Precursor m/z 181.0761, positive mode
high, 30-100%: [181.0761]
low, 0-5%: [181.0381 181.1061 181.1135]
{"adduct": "[M+H]+", "formula": "C12H8N2", "precursor_ion": "C12H9N2+", "rdbe": "10", "instrument": "Orbitrap ID-X", "collision_energy": "20% (normalized)"}
